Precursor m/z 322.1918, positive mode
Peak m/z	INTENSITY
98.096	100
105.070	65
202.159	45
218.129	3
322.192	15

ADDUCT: [M+H]+
CANDIDATE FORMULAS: C12H25ClFN7 (+0.4 ppm), C20H23N3O (+1.3 ppm), C10H21F2N9O (+2.5 ppm), C10H24FN9S (-4.4 ppm), C19H28ClNO (-4.4 ppm); 9 CHNOPSFCl formulas within 5 ppm
FORMULA: C20H23N3O
GROUPS: tertiary amine; nitrile; benzene ring; pyridine; piperidine
NAME: 2-{[1-(1-phenylethyl)piperidin-4-yl]methoxy}pyridine-4-carbonitrile
SMILES: CC(c1ccccc1)N1CCC(COc2cc(C#N)ccn2)CC1
INSTRUMENT: Orbitrap ID-X
COLLISION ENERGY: NCE 20%
